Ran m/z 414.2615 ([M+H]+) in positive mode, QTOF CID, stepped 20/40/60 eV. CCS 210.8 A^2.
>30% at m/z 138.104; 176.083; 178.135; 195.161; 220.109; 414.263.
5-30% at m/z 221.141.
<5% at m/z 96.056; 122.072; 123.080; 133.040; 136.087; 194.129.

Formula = C21H31N7O2
Smiles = CCC(NC(=O)Nc1ccc(N2CCOCC2)nc1C)c1nnc2n1CCCCC2
